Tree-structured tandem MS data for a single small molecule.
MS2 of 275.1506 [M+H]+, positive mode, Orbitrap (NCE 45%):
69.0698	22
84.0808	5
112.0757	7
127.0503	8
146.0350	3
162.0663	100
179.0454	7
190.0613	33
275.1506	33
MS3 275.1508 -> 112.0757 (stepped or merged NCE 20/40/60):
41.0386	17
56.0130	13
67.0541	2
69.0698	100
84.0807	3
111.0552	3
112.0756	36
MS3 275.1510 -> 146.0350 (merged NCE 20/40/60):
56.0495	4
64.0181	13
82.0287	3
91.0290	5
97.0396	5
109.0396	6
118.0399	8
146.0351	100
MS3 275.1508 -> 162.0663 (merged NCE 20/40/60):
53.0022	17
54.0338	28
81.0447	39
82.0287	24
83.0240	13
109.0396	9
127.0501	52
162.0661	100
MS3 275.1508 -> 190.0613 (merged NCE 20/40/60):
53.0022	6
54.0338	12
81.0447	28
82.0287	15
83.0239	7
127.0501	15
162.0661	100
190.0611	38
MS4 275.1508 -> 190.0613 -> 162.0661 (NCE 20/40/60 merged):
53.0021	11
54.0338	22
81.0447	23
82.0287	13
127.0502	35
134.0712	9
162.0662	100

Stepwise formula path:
C14H19N4O2+ -(C8H9N3O)-> C6H10NO+
C14H19N4O2+ -(C7H15NO)-> C7H4N3O+
C14H19N4O2+ -(C6H11NO)-> C8H8N3O+
C14H19N4O2+ -(C5H11N)-> C9H8N3O2+ -(CO)-> C8H8N3O+
formula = C14H18N4O2
smiles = COc1ccc2nc(C)c(C(=O)N3CCCCC3)n2n1
